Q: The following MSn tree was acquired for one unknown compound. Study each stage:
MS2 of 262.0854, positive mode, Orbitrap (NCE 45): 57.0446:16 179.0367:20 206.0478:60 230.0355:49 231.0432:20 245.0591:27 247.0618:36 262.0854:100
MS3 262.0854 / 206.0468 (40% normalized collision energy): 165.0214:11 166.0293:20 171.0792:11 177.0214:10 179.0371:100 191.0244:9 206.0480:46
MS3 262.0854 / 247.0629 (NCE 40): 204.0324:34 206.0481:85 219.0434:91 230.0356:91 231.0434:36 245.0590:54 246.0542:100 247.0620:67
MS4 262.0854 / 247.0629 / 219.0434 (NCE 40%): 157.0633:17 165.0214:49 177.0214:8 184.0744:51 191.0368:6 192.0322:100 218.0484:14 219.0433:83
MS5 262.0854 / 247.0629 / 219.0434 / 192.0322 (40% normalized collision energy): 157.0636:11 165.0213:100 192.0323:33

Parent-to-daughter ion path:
C12H13ClN5+, minus CH3 gives C11H10ClN5+, minus CH2N gives C10H8ClN4+, minus CHN gives C9H7ClN3+
1. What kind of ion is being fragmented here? [M+H]+
2. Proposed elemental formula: C12H12ClN5
3. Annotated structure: c1(N)c(-c2nc3cc(Cl)ccc3n2C)cnn1C
